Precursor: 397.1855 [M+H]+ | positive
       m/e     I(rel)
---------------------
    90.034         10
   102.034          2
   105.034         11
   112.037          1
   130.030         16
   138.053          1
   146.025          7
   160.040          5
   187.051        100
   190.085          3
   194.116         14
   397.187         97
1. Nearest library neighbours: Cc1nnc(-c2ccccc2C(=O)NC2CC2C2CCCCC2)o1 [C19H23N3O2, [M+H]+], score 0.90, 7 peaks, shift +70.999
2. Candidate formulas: C19H23F3N4O2 (+2.3 ppm), C19H31F3OS2 (+3.5 ppm), C16H27ClF6N2 (+3.9 ppm), C12H26FN8O4P (-4.1 ppm), C18H33FO4S2 (-5.6 ppm); 105 CHNOPSFCl formulas within 10 ppm
3. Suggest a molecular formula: C19H23F3N4O2
4. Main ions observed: 194.116 C9H15F3N+, 187.051 C10H7N2O2+, 105.034 C7H5O+, 90.034 C6H4N+
5. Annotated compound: 2-(5-methyl-1,3,4-oxadiazol-2-yl)-N-{2-[1-(2,2,2-trifluoroethyl)piperidin-4-yl]ethyl}benzamide
6. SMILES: C(CNC(=O)c1ccccc1-c1nnc(C)o1)C1CCN(CC(F)(F)F)CC1
7. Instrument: Bruker timsTOF Pro 2
8. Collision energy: 20/40/60 eV combined
9. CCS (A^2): 182.3
